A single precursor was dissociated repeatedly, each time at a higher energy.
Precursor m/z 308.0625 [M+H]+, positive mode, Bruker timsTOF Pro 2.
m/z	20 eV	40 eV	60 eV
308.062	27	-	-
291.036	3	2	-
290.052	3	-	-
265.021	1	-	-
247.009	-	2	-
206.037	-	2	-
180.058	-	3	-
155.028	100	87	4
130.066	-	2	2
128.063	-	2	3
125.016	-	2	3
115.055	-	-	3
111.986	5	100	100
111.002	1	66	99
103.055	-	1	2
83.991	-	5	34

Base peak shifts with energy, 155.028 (C6H7N2OS+) first, then 111.986 (C4H2NOS+) at the top of the ramp.
fragments: 155.028 C6H7N2OS+; 111.986 C4H2NOS+; 111.002 C4H3N2S+; 83.991 C3H2NS+
formula: C14H14ClN3OS
smiles: C1NCCN(C(=O)c2cscn2)C1c1cccc(Cl)c1
